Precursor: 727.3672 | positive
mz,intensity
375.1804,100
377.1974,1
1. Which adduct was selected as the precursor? [2M+Na]+
2. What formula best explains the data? C20H24N4O2
3. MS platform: Bruker timsTOF Pro 2
4. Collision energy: 40 eV
5. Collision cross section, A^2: 266.9
